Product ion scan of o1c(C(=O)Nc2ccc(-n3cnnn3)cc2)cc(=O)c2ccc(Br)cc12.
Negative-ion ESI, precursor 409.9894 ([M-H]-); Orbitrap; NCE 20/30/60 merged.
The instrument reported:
[78.9180=999[Br-] 158.0346=788 184.0501=465 222.9383=460 143.0126=234 381.9807=104 130.0399=56[C7H4N3-] 409.9874=49[C17H9BrN5O3-] 131.0239=49 144.0205=32 354.9698=25 156.0552=24]
